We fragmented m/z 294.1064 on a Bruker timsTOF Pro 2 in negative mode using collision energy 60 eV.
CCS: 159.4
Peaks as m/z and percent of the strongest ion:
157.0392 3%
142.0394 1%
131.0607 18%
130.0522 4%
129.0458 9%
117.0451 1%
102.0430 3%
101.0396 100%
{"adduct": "[M-H]-", "formula": "C14H15F2N3O2", "smiles": "O=C(Cc1n[nH]c2ccccc12)N1CCC(OC(F)F)C1"}
